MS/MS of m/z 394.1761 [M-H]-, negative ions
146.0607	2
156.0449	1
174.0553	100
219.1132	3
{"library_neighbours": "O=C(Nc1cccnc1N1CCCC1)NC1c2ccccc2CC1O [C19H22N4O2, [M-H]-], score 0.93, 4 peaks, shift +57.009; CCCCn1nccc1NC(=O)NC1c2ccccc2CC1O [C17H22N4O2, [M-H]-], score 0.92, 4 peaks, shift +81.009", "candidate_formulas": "C23H26FN3S (+0.6 ppm), C11H27F2N5O8 (+1.5 ppm), C22H25N3O4 (-2.9 ppm), C15H30N3O7P (+3.1 ppm), C15H30F4NO4P (-3.7 ppm); 43 CHNOPSFCl formulas within 5 ppm", "formula": "C22H25N3O4", "smiles": "COc1ccc(C(=O)N2CCCC2)cc1NC(=O)NC1c2ccccc2CC1O", "instrument": "Orbitrap ID-X", "collision_energy": "NCE 15%"}
